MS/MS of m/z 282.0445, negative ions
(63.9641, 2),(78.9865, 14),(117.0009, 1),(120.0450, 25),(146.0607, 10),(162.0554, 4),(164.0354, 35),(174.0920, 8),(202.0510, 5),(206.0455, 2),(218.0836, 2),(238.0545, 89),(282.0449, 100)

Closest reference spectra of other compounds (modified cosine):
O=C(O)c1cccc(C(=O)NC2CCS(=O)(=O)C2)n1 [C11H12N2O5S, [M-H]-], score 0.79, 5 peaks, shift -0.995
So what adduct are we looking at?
[M-H]-
So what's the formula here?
C12H13NO5S
Neutral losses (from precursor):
CO2 (carbon dioxide) to 238.0545
In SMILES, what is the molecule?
O=C(O)c1cccc(C(=O)NC2CCS(=O)(=O)C2)c1
MS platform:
Bruker timsTOF Pro 2
Energy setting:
20 eV
Collision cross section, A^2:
172.1
